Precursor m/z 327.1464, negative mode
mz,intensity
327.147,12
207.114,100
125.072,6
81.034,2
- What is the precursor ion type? [M-H]-
- Give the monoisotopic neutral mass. 328.1535
- Which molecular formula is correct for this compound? C17H20N4O3
- What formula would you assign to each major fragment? 207.114 C11H15N2O2-, 125.072 C6H9N2O-
- Does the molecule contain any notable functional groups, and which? amide; urea; pyridine; piperidine; furan
- SMILES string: Cc1ccc(C(=O)NC2CCN(C(=O)Nc3ccncc3)CC2)o1
- What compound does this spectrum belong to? 4-(5-methylfuran-2-amido)-N-(pyridin-4-yl)piperidine-1-carboxamide
- Which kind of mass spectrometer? Bruker timsTOF Pro 2
- CE: 20 eV
- CCS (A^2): 181.6
